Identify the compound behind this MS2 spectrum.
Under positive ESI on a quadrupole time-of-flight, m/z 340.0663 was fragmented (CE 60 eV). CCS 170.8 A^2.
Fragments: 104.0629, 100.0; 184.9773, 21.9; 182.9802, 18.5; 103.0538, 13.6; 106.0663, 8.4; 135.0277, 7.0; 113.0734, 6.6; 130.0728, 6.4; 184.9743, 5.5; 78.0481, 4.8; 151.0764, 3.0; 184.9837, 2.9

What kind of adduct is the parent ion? [M+H]+. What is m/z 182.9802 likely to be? C8H8Br+. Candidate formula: C14H18BrN3O2. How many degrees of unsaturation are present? 7. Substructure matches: amide; urea; benzene ring; pyrrolidine; aryl bromide. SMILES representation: CC(C(=O)NC1CCN(C(N)=O)C1)c1ccc(Br)cc1.
